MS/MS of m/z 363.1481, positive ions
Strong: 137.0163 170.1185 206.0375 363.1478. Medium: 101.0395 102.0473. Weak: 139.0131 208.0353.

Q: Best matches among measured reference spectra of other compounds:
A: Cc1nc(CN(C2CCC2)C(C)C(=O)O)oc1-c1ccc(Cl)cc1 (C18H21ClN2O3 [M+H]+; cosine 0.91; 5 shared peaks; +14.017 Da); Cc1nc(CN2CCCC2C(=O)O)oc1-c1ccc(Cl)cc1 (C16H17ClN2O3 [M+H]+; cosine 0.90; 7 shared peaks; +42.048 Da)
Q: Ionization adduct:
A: [M+H]+
Q: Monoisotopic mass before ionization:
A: 362.1397
Q: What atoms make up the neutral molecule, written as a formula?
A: C19H23ClN2O3
Q: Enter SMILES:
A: Cc1nc(CN2C(C)CCC(C(=O)O)C2C)oc1-c1ccc(Cl)cc1
Q: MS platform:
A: Bruker timsTOF Pro 2
Q: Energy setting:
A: 20/40/60 eV combined
Q: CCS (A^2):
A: 191.1
